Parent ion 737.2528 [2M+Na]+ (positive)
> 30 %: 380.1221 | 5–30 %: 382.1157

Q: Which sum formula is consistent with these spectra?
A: C16H21F2N3O2S
Q: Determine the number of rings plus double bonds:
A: 7
Q: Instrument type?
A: Bruker timsTOF Pro 2
Q: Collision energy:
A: 20/40/60 eV combined
Q: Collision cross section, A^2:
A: 263.8
